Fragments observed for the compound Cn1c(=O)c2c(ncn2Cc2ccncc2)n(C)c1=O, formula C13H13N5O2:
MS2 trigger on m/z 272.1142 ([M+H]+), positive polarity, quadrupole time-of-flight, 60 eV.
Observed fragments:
big peaks: 92.050 93.058
mid-size peaks: 119.061
small peaks: 65.039 66.047 67.043 118.053
CCS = 167.2
